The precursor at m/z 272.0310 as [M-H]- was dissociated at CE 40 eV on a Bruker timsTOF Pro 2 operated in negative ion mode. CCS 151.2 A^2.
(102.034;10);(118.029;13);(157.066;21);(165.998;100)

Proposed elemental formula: C10H9F2N3O2S. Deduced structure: O=S(=O)(c1ccc(Cn2cncn2)cc1)C(F)F. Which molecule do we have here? 1-[(4-difluoromethanesulfonylphenyl)methyl]-1H-1,2,4-triazole.
